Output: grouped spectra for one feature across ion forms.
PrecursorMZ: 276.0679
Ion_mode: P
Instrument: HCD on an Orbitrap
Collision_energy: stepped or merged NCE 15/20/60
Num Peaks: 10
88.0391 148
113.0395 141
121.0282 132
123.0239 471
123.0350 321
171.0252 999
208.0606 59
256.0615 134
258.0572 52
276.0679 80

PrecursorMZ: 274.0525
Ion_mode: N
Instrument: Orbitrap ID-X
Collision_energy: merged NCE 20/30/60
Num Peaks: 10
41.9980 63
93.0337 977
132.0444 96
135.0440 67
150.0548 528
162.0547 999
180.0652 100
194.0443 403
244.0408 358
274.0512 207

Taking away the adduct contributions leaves 275.0606 from 276.0679 as [M+H]+; 275.0598 from 274.0525 as [M-H]-.
1. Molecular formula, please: C11H11F2NO5
2. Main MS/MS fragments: from the [M+H]+ precursor, 256.0615 C11H11FNO5+; 171.0252 C8H5F2O2+; 123.0239 C7H4FO+; 121.0282 C7H5O2+; 88.0391 C3H6NO2+
3. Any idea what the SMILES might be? O=C(NC(CO)C(=O)O)c1ccccc1OC(F)F
